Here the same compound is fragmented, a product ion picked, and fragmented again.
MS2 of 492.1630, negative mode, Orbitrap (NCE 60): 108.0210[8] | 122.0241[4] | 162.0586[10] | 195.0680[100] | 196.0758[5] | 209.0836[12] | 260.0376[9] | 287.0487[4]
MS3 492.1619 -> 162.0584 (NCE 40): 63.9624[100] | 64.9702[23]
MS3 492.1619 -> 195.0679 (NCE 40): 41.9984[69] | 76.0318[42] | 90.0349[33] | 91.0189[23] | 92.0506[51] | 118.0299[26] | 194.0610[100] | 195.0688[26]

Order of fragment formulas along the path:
C23H30N3O5S2- -(C17H18N2O3S)-> C6H12NO2S-
Adduct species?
[M-H]-
MolecularFormula:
C23H31N3O5S2
Resolved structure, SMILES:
CCN(CC)S(=O)(=O)c1ccc(NC(=O)c2cccc(S(=O)(=O)N3CCC(C)CC3)c2)cc1
